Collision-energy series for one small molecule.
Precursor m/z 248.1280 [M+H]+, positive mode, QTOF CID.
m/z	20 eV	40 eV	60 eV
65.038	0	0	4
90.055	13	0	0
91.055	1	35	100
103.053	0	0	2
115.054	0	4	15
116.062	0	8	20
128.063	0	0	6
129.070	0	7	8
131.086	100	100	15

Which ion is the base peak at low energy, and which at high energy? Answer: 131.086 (C10H11+) and 91.055 (C7H7+), respectively.
From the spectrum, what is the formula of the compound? C14H17NO3. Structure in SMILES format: COC(=O)CNC(=O)C1CCCc2ccccc21.
